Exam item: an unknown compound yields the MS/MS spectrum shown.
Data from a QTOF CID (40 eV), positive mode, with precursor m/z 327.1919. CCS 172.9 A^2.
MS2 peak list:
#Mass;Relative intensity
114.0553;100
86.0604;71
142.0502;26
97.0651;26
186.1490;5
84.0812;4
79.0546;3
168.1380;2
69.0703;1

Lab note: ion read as [M+H]+, so M = 327.1919 - 1.0073 = 326.1846 Da.
Accurate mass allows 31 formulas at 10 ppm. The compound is C16H26N2O5 (+1.4 ppm, 5 rings plus double bonds).
Taking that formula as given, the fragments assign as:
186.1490 C10H20NO2+, loss of C6H7NO3
142.0502 C6H8NO3+, loss of C10H19NO2
114.0553 C5H8NO2+, loss of C11H19NO3
97.0651 C6H9O+, loss of C10H18N2O4
86.0604 C4H8NO+, loss of C12H19NO4
84.0812 C5H10N+, loss of C11H17NO5
79.0546 C6H7+, loss of C10H20N2O5
Fragment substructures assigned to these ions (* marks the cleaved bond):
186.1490 *N1CC(C)(C)OC2(CCCOC2)C1
142.0502 *C(=O)CN1CCOCC1=O
114.0553 *CN1CCOCC1=O
97.0651 *CC1(*)CCCOC1
Structure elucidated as O1CCCC2(C1)CN(C(=O)CN1CCOCC1=O)CC(C)(C)O2; its formula is C16H26N2O5.
